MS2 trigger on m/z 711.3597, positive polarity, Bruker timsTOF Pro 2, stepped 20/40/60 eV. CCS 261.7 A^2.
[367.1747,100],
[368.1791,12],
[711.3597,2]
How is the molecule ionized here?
[2M+Na]+
Molecular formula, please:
C18H24N4O3
Unsaturation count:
9
